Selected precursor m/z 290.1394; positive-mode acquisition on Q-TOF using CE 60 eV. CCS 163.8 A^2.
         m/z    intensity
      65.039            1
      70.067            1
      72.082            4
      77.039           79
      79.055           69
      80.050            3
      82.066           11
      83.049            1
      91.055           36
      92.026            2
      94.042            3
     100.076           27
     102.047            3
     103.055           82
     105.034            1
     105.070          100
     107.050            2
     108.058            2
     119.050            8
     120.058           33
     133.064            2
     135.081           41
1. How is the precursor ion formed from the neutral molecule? [M+H-NH3]+
2. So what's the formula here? C16H22N2O4
3. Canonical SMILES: c1(OC)cccc(C(C)C(=O)N2CCOC(C)C2C(N)=O)c1
